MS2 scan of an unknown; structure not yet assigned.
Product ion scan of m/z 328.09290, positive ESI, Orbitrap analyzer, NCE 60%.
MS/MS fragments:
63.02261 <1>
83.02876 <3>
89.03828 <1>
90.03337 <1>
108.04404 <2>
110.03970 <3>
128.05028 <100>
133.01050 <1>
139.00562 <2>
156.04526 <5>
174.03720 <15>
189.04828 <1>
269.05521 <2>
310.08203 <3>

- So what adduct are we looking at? [M+H]+
- What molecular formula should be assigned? C17H14FN3OS
- Molecular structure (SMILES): Cc1nc(-c2cccc(NC(=O)c3cc(C)c(F)cn3)c2)cs1
